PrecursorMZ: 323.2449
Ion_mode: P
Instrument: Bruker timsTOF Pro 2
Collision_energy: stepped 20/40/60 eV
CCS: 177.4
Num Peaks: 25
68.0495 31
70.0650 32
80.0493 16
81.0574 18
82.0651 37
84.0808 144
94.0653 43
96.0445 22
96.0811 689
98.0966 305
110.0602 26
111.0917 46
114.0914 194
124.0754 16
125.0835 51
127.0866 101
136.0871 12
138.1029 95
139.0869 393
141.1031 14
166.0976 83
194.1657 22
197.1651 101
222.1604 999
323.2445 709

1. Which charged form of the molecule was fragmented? [M+H]+
2. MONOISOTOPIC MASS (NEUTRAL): 322.2369
3. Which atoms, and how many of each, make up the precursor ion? C17H31N4O2+
4. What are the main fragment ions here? 222.1604 C12H20N3O+, 139.0869 C7H11N2O+, 96.0811 C6H10N+
5. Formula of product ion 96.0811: C6H10N+
6. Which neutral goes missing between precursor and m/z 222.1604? C5H11NO
7. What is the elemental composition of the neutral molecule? C17H30N4O2
8. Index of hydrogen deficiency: 5
9. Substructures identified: alcohol; tertiary amine; pyrrolidine
10. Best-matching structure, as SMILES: CC(C)Cc1noc(CN2CCCC2CN2CCCC2CO)n1
